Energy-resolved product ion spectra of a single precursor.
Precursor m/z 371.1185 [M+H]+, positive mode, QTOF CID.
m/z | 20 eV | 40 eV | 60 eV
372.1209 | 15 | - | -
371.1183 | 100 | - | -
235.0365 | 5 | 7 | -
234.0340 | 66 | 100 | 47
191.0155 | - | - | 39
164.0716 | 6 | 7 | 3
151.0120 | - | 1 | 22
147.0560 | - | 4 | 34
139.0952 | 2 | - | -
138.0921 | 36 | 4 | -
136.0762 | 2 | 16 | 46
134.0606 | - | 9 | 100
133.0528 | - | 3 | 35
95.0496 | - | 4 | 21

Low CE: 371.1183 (C18H19N4O3S+) most intense. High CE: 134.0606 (C8H8NO+) most intense.
{"fragments": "147.0560 C8H7N2O+, 138.0921 C8H12NO+, 136.0762 C8H10NO+, 134.0606 C8H8NO+, 95.0496 C6H7O+", "formula": "C18H18N4O3S", "smiles": "COc1ccc(-c2nnc(NC(=O)N3CCCc4occc4C3)s2)cc1"}
